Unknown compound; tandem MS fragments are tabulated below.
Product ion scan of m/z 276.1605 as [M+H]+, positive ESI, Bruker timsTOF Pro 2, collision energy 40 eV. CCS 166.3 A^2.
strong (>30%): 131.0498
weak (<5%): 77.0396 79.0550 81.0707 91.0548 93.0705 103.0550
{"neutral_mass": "275.1521", "precursor_ion": "C16H22NO3+", "fragments": "131.0498 C9H7O+; 103.0550 C8H7+; 77.0396 C6H5+", "diagnostic_ions": "77.0396 = phenyl", "formula": "C16H21NO3", "rdbe": "7", "groups": "alcohol, secondary amine, benzene ring, furan", "smiles": "c1(CNC2(CCO)CCOCC2)cc2ccccc2o1"}
